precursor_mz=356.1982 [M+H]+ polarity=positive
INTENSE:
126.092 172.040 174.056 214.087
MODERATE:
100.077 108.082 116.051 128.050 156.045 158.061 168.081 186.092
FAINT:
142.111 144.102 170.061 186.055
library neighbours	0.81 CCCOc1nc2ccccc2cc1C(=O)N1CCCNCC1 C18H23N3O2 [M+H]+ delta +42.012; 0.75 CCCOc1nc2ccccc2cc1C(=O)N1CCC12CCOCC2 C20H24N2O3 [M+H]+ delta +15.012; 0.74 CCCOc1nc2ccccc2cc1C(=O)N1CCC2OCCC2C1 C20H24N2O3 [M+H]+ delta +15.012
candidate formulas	C11H27FN7O3P (+3.4 ppm), C20H25N3O3 (+3.7 ppm), C20H25F4N (-3.9 ppm), C13H22FN9O2 (+8.1 ppm), C17H27ClFN5 (-8.4 ppm); 42 CHNOPSFCl formulas within 10 ppm
formula	C20H25N3O3
precursor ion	C20H26N3O3+
fragments	214.087 C13H12NO2+; 174.056 C10H8NO2+; 172.040 C10H6NO2+
rdbe	10
groups	amide, alcohol, tertiary amine, benzene ring, pyridine, pyrrolidine
name	(3R)-1-[1-(2-propoxyquinoline-3-carbonyl)azetidin-3-yl]pyrrolidin-3-ol
smiles	CCCOc1nc2ccccc2cc1C(=O)N1CC(N2CCC(O)C2)C1
instrument	Bruker timsTOF Pro 2
collision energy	40 eV
ccs	191.2
